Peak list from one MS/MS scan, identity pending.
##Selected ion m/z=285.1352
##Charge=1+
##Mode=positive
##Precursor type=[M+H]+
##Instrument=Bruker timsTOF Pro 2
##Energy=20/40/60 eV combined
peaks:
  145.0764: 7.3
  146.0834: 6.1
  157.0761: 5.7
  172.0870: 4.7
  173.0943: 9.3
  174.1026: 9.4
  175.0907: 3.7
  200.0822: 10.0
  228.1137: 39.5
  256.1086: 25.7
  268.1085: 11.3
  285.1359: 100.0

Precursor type [M+H]+; M(neutral) = 285.1352 - 1.0073 = 284.1279 Da.
Candidates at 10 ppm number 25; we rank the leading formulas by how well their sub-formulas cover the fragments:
C15H16N4O2 +2.1 ppm, 97%
C10H17ClN8 +5.1 ppm, 89%
C12H17FN4O3 -1.9 ppm, 82%
The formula C15H16N4O2 best accounts for the observed fragments, at +2.1 ppm and RDBE 10.
Product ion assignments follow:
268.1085 C15H14N3O2+, loss of ammonia (H3N)
256.1086 C14H14N3O2+, loss of CH3N
228.1137 C13H14N3O+, loss of C2H3NO
200.0822 C11H10N3O+, loss of C4H7NO
174.1026 C10H12N3+, loss of C5H5NO2
172.0870 C10H10N3+, loss of C5H7NO2
157.0761 C10H9N2+, loss of C5H8N2O2
146.0834 C9H10N2+, loss of C6H7N2O2
145.0764 C9H9N2+, loss of C6H8N2O2
Substructure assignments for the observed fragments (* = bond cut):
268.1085 *CC(CC(*)=O)C(=O)Nc1cccc(-c2nccn2C)c1
256.1086 *C(=O)CC(*)C(=O)Nc1cccc(-c2nccn2C)c1
200.0822 *C(=O)Nc1cccc(-c2nccn2C)c1
174.1026 *Nc1cccc(-c2nccn2C)c1
Structure: Cn1ccnc1-c1cccc(NC(=O)C2CNC(=O)C2)c1 (C15H16N4O2).
